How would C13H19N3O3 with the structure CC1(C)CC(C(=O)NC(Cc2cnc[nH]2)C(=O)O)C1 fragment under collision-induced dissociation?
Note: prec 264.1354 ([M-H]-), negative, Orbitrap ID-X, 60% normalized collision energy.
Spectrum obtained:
strong (>30%): 41.998 [CNO-] 81.045 [C4H5N2-] 110.072 [C5H8N3-] 126.092 [C7H12NO-]
medium (5-30%): 67.030 [C3H3N2-] 80.037 [C4H4N2-] 93.045 [C5H5N2-] 110.024 [C5H4NO2-]
